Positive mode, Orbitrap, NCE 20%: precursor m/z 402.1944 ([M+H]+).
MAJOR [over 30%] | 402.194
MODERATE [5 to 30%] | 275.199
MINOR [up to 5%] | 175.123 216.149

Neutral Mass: 401.1870
Candidate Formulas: C22H28ClN3O2 (+0.3 ppm), C14H30Cl2FN7O (-0.4 ppm), C18H29FN3O4P (-2.1 ppm), C14H25FN9O2P (+4.6 ppm); 40 CHNOPSFCl formulas within 5 ppm
Formula: C22H28ClN3O2
Groups: amide, benzene ring, pyridine, piperidine, aryl chloride
Smiles: Cc1cc(N2CCC(CNC(=O)C(C)(C)Oc3ccc(Cl)cc3)CC2)ccn1
